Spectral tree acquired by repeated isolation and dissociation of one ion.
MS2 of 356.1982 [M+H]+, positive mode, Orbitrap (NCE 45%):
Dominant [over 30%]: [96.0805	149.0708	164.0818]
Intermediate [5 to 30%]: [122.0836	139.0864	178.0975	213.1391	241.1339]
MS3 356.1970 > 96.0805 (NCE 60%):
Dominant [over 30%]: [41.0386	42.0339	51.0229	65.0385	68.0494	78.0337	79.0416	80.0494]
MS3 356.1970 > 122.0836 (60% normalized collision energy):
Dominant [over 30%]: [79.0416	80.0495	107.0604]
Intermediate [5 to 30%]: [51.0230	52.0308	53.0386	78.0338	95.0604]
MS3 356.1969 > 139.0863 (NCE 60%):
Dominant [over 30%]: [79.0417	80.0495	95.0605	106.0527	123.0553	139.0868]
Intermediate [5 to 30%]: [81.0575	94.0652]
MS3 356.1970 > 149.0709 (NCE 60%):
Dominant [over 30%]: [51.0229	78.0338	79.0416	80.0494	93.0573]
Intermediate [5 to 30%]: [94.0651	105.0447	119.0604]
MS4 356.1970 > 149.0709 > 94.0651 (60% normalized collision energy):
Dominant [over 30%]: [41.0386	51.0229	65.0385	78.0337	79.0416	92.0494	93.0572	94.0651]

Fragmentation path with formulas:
C20H26N3O3+ -(C14H16N2O3)-> C6H10N+
C20H26N3O3+ -(C13H16NO3)-> C7H10N2+
C20H26N3O3+ -(C12H17NO2)-> C8H9N2O+ -(C2HNO)-> C6H8N+
Elemental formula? C20H25N3O3. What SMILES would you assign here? COCC1(CNC(=O)c2cnccc2N(C)C)OCCc2ccccc21.
